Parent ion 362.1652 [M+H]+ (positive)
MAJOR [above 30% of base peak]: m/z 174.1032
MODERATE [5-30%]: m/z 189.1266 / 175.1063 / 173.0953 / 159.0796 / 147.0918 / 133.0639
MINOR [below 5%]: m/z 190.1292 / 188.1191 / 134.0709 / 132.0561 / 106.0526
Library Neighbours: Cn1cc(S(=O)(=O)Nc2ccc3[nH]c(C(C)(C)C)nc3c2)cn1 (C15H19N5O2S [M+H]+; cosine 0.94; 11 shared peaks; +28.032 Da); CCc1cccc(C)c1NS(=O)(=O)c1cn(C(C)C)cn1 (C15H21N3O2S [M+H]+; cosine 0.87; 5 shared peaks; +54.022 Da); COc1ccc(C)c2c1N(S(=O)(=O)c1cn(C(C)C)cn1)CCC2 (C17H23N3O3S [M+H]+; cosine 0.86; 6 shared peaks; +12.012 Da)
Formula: C17H23N5O2S
Fragments: 188.1191 C11H14N3+; 174.1032 C10H12N3+
Name: N-(2-tert-butyl-1H-1,3-benzodiazol-5-yl)-1-propyl-1H-imidazole-4-sulfonamide
Smiles: CCCn1cnc(S(=O)(=O)Nc2ccc3[nH]c(C(C)(C)C)nc3c2)c1
Instrument: Bruker timsTOF Pro 2
Collision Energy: 60 eV
Ccs: 199.1
